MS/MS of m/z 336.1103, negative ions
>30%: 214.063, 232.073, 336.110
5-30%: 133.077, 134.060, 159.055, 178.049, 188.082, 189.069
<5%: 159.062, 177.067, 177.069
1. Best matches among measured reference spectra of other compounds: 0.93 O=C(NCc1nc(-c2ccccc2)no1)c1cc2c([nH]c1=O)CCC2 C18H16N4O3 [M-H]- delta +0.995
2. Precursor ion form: [M-H]-
3. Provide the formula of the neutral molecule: C17H15N5O3
4. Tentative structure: o1nc(-c2ccncc2)nc1CNC(=O)c1cc2c([nH]c1=O)CCC2
5. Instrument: Bruker timsTOF Pro 2
6. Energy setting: 20 eV
7. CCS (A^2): 188.8
